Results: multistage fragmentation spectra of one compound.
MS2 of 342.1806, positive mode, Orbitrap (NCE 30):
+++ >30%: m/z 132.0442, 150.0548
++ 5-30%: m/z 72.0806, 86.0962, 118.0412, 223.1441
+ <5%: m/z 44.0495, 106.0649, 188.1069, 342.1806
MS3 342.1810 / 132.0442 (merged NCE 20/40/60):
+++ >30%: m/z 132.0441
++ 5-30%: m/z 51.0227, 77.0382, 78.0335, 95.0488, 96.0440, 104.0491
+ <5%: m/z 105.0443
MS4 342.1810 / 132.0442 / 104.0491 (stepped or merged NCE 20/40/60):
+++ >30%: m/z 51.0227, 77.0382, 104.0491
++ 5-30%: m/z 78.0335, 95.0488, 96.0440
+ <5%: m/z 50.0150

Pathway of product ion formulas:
C19H24N3O3+, minus C11H18N2O2 gives C8H6NO+, minus CO gives C7H6N+
1. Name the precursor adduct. [M+H]+
2. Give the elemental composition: C19H23N3O3
3. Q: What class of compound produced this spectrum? N-phenylureas
4. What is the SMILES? CCCCN(Cc1ccc(C(=O)NO)cc1)C(=O)Nc1ccccc1
5. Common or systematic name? Nexturastat A
